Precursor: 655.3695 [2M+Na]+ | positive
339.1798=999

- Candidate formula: C17H24N4O2
- Which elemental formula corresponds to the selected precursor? C34H48N8NaO4+
- What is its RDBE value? 8
- MS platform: Bruker timsTOF Pro 2
- CE: stepped 20/40/60 eV
- CCS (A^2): 264.3
